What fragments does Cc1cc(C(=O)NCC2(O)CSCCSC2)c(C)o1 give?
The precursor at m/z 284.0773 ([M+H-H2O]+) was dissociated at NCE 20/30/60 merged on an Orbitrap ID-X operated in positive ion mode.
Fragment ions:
strong (>30%): 123.0439 145.0140
medium (5-30%): 43.0177 81.0331 284.0777
weak (<5%): 53.0383 70.0650 85.0103 99.0262 116.9824
